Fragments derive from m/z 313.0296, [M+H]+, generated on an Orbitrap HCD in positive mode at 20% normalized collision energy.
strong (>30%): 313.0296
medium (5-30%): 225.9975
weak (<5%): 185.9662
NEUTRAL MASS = 312.0222
FORMULA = C11H13BrN4O2
FRAGMENTS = 225.9975 C8H9BrN3+, 185.9662 C5H5BrN3+
GROUPS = carbamate; pyrrolidine; pyrimidine; aryl bromide
SMILES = O=C1OCCN1C1CCN(c2ncc(Br)cn2)C1
